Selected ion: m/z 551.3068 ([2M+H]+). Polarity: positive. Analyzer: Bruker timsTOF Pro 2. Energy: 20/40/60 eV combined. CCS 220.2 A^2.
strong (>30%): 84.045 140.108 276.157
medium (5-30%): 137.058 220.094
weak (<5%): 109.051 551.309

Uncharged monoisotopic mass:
275.1495
What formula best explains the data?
C12H17N7O
Which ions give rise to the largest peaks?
276.157 C12H18N7O+; 140.108 C8H14NO+; 84.045 C4H6NO+
Suggested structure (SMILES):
CC(C)(C)N1CC(Nc2ccc3nnnn3n2)CC1=O
